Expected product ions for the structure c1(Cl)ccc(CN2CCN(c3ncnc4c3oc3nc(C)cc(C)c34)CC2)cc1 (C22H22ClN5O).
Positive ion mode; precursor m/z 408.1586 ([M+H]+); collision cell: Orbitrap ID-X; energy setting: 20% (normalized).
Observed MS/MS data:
m/z	相対強度 [%]	帰属
125.015	51	C7H6Cl+
194.073	3	C11H13ClN+
215.093	3	C11H11N4O+
241.108	100	C13H13N4O+
269.140	3	C15H17N4O+
282.135	23	C15H16N5O+
365.116	3	C20H18ClN4O+
408.159	93	C22H23ClN5O+
